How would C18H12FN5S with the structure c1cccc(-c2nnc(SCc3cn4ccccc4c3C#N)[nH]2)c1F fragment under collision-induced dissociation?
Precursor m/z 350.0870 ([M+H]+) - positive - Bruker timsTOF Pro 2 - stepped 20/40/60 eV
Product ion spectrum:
mass/charge	I
78.034	2
101.039	3
128.050	9
129.048	3
155.061	100
350.088	8
